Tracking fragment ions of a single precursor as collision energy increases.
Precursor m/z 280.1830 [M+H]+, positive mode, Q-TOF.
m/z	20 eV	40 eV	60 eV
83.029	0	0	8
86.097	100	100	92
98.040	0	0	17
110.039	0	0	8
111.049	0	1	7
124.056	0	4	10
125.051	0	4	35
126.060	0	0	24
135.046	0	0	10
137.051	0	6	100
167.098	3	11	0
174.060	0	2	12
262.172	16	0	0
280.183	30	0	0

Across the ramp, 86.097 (C5H12N+) is the base peak at the low end and 137.051 (C7H6FN2+) at the high end.
FRAGMENTS	262.172 C15H21FN3+; 174.060 C10H7FN2+; 167.098 C9H12FN2+; 137.051 C7H6FN2+; 126.060 C6H7FN2+; 125.051 C6H6FN2+; 124.056 C7H7FN+; 86.097 C5H12N+
FORMULA	C15H22FN3O
SMILES	CC(C)N(C)CC(=O)Nc1c(F)cccc1NC1CC1
